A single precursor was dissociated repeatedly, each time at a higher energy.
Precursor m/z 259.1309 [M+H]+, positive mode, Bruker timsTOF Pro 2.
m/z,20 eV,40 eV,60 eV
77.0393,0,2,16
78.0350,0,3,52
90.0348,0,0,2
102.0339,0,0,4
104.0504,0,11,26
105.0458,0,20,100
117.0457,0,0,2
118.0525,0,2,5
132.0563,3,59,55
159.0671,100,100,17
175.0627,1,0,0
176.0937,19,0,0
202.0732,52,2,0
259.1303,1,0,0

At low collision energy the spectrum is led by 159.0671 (C8H7N4+); at high energy, 105.0458 (C6H5N2+) takes over.
{"formula": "C12H14N6O", "smiles": "O=C(NCc1cccnc1-n1cncn1)NC1CC1"}
